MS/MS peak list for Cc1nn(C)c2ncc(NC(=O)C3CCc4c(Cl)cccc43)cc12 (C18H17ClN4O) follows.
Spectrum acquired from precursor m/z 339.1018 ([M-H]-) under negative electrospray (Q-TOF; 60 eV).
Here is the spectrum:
M/Z:
105.0328 115.0546 118.0396 120.0554 145.0510 146.0596 161.0823
RA:
290 487 28 105 73 1000 83
CCS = 187.3
